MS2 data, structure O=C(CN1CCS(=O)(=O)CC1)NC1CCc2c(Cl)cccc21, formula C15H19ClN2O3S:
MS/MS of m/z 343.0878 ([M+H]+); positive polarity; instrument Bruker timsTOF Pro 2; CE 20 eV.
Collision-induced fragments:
• 121.067; 4
• 148.043; 29 <C5H10NO2S+>
• 151.032; 100 <C9H8Cl+>
• 172.041; 3
• 193.065; 58
CCS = 189.2
